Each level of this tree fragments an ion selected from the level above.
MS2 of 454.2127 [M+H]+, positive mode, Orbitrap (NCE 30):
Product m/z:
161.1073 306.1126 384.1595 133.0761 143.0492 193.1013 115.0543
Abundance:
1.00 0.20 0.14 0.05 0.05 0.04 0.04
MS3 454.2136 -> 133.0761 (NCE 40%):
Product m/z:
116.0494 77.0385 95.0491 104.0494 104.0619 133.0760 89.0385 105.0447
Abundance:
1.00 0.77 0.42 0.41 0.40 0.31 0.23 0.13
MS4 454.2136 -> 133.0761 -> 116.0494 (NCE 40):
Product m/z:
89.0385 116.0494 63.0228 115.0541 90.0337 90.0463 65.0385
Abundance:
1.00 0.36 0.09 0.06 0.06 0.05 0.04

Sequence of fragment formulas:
C28H28N3O3+ -(C20H19NO3)-> C8H9N2+ -(H3N)-> C8H6N+
Question: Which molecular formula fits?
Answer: C28H27N3O3
Question: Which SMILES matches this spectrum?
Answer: CCOc1ccc(N2C(=O)C3C(c4ccccc4)N4CCCN4C3(c3ccccc3)C2=O)cc1
